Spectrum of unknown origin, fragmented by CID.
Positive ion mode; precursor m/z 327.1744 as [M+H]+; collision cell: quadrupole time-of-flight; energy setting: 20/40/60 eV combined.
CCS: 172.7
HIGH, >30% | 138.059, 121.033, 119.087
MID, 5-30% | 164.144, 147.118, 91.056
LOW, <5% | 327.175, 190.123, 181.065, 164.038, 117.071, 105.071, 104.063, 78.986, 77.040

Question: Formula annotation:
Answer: C16H26N2O3S
Question: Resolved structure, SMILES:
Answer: Cc1cc(C)cc(CC(C)NC(=O)NCCCS(C)(=O)=O)c1
Question: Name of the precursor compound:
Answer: 1-[1-(3,5-dimethylphenyl)propan-2-yl]-3-(3-methanesulfonylpropyl)urea
